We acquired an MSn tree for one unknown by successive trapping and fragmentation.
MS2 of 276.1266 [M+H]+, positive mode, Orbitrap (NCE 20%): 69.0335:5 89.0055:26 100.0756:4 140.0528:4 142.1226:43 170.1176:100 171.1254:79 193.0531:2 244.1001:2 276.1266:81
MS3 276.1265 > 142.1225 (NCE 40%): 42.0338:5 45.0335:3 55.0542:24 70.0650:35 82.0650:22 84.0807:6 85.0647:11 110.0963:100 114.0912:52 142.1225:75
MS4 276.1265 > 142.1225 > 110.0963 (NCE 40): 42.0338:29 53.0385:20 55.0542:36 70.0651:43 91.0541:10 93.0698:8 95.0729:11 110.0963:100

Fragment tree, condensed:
C12H22NO4S+ -(C4H6O3S)-> C8H16NO+ -(CH4O)-> C7H12N+
Write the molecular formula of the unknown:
C12H21NO4S
Candidate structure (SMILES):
COC1CCN(C(=O)C(C)(C)S(=O)(=O)C2CC2)C1
